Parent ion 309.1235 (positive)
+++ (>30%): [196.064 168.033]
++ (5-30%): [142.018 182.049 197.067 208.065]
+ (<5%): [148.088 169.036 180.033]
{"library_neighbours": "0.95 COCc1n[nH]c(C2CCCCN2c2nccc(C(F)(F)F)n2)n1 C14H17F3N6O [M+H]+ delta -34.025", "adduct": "[M+H]+", "candidate_formulas": "C13H17ClN6O (+3.2 ppm), C11H21FN4OS2 (+7.0 ppm), C9H21N6O2PS (-7.2 ppm), C15H26Cl2S (+9.7 ppm); 45 CHNOPSFCl formulas within 10 ppm", "formula": "C13H17ClN6O", "precursor_ion": "C13H18ClN6O+", "fragments": "196.064 C9H11ClN3+; 182.049 C8H9ClN3+; 168.033 C7H7ClN3+; 148.088 C8H10N3+; 142.018 C5H5ClN3+", "smiles": "COCc1n[nH]c(C2CCCCN2c2ncc(Cl)cn2)n1", "instrument": "Bruker timsTOF Pro 2", "collision_energy": "40 eV", "ccs": "170.1"}
